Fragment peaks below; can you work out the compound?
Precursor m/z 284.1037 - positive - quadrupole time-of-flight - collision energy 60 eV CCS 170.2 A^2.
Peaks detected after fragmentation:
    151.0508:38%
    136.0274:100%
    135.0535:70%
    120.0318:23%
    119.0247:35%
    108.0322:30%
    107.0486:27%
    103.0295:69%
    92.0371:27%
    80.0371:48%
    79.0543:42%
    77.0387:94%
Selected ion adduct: [M+H]+
Give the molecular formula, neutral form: C15H13N3O3
Structure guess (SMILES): o1nc(-c2ccc(OC)nc2)nc1C1CC1c1ccco1
